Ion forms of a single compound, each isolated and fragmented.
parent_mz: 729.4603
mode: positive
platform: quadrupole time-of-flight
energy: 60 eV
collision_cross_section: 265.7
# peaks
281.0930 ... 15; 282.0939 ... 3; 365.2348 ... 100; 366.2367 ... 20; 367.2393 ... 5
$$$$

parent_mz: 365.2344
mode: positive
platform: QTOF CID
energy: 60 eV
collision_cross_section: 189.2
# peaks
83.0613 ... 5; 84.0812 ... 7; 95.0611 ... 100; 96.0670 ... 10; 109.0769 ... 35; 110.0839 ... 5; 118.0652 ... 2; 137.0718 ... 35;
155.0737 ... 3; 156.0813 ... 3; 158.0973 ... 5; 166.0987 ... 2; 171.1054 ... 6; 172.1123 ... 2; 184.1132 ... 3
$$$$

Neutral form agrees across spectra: 364.2265 from 729.4603 as [2M+H]+, 364.2271 from 365.2344 as [M+H]+.
formula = C22H28N4O
fragments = from the [M+H]+ precursor, 171.1054 C12H13N+, 137.0718 C7H9N2O+, 109.0769 C6H9N2+, 95.0611 C5H7N2+, 84.0812 C5H10N+
name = 1-[4-(7-ethyl-1H-indol-3-yl)piperidin-1-yl]-3-(1-methyl-1H-imidazol-5-yl)propan-1-one
smiles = CCc1cccc2c(C3CCN(C(=O)CCc4cncn4C)CC3)c[nH]c12
